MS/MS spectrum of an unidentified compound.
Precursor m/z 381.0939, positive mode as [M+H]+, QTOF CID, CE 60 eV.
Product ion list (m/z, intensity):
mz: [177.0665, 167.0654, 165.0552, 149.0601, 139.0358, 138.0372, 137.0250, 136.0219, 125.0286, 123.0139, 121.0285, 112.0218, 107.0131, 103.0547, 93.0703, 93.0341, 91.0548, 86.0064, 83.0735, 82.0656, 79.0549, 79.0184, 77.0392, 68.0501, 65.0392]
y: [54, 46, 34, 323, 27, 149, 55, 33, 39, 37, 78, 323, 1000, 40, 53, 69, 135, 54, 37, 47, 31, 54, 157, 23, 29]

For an [M+H]+ ion, the uncharged species has mass 381.0939 - 1.0073 = 380.0866 Da.
formula_candidates=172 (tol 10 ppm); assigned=C17H20N2O4S2; error=+0.5 ppm; rdbe=9
Explained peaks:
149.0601 C9H9O2+, loss of C8H12N2O2S2
138.0372 C7H8NS+, loss of C10H13NO4S
121.0285 C7H5O2+, loss of C10H16N2O2S2
112.0218 C5H6NS+, loss of C12H15NO4S
107.0131 C6H3O2+, loss of C11H18N2O2S2
91.0548 C7H7+, loss of C10H14N2O4S2
77.0392 C6H5+, loss of C11H16N2O4S2; phenyl
Observed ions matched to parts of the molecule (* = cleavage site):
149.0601 *c1ccc2c(c1)OCCCO2
Compound: O1CCCOc2cc(S(=O)(=O)N3CCCC(c4nccs4)C3)ccc21; Formula: C17H20N2O4S2
No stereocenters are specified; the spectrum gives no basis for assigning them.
